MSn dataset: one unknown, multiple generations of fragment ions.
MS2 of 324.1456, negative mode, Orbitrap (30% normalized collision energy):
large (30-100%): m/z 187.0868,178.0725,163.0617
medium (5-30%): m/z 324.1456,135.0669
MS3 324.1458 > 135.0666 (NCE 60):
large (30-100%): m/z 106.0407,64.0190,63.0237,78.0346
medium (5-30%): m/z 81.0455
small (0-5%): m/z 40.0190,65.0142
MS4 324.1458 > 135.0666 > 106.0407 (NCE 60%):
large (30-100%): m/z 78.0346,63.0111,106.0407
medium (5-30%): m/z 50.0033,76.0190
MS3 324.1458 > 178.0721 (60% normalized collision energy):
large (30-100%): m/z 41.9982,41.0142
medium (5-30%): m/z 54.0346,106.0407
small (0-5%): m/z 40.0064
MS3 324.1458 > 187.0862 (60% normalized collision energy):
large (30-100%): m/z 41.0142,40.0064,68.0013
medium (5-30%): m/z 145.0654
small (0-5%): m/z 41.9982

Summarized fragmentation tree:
C17H18N5O2- -(C11H11NO2)-> C6H7N4- -(CH3N)-> C5H4N3-
C17H18N5O2- -(C10H10O)-> C7H8N5O-
Question: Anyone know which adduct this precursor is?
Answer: [M-H]-
Question: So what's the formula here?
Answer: C17H19N5O2
Question: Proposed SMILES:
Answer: C(=O)(Cc1ccc(C)c(C)c1)Nc1nnc(-c2cc(C)nn2C)o1
